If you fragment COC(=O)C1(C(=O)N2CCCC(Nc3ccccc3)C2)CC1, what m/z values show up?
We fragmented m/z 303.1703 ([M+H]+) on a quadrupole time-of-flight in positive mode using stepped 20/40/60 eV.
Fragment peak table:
84.0820 [0.11]
95.0138 [0.30]
97.0292 [0.04]
99.0449 [0.03]
110.0612 [0.06]
127.0398 [0.78]
156.0662 [0.23]
178.0871 [0.24]
210.1135 [1.00]
271.1449 [0.02]
303.1713 [0.60]
